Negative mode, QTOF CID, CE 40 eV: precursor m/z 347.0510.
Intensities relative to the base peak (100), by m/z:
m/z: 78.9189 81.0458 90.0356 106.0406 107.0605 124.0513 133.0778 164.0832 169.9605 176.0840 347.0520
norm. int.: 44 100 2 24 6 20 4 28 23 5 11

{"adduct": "[M-H]-", "formula": "C15H17BrN4O", "smiles": "Cc1nc(C(=O)NC2CCN(c3ccccc3Br)C2)c[nH]1"}
